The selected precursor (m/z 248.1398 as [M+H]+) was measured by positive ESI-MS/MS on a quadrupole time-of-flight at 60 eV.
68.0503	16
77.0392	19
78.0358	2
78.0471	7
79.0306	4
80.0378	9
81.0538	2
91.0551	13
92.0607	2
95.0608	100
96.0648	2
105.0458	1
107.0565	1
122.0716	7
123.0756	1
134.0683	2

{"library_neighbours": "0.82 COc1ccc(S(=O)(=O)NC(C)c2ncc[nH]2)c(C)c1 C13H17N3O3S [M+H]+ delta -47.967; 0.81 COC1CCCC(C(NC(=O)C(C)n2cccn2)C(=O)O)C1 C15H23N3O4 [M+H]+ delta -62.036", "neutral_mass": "247.1321", "candidate_formulas": "C13H17N3O2 (+1.8 ppm), C10H18FN3O3 (-2.8 ppm), C11H22NO3P (-4.9 ppm), C8H18ClN7 (+5.3 ppm), C8H17F4N3O (+7.1 ppm); 6 CHNOPSFCl formulas within 10 ppm", "formula": "C13H17N3O2", "name": "N-{3-methoxyspiro[3.3]heptan-1-yl}pyrimidine-4-carboxamide", "smiles": "COC1CC(NC(=O)c2ccncn2)C12CCC2"}
